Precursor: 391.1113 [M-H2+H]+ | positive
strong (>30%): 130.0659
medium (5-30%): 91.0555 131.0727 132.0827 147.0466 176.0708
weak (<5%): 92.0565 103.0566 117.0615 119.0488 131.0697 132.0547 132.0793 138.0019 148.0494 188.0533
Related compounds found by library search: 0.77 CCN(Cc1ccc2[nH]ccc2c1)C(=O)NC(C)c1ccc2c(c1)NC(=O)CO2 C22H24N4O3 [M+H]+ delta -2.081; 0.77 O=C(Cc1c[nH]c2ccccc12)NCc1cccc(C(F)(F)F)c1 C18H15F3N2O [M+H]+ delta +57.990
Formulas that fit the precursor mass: C22H20N2O3S (+0.5 ppm), C17H23F3N2OS2 (-1.8 ppm), C13H20N4O10 (+4.4 ppm); 162 CHNOPSFCl formulas within 10 ppm
Molecular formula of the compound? C22H20N2O3S
Formula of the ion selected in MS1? C22H19N2O3S+
Annotated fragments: 176.0708 C10H10NO2+; 130.0659 C9H8N+; 91.0555 C7H7+
From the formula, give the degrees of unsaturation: 14
Give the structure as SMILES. C(C(=O)N1Cc2ccccc2C(C(=O)O)C1)c1csc(Cc2ccccc2)n1
Identify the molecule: 2-[2-(2-benzyl-1,3-thiazol-4-yl)acetyl]-1,2,3,4-tetrahydroisoquinoline-4-carboxylic acid
Instrument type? Bruker timsTOF Pro 2
Collision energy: 60 eV
CCS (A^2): 183.8
